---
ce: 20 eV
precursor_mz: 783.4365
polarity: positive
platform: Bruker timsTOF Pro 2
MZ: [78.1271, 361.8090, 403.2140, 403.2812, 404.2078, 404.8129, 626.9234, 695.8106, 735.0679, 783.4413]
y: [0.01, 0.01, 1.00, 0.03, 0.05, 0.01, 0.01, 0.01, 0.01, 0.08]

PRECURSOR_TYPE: [2M+Na]+. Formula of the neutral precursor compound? C19H32N4O2S.
